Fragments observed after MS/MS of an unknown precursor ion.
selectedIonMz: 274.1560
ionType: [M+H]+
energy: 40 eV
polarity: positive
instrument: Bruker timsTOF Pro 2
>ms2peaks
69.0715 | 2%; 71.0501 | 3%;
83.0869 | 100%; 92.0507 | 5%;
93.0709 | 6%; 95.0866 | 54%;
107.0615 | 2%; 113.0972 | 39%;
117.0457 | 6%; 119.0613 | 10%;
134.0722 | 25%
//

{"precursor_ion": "C15H20N3O2+", "fragments": "134.0722 C7H8N3+, 119.0613 C7H7N2+, 113.0972 C7H13O+, 95.0866 C7H11+, 83.0869 C6H11+", "formula": "C15H19N3O2", "smiles": "Cc1cccnc1-c1noc(C2OCCC2C(C)C)n1"}
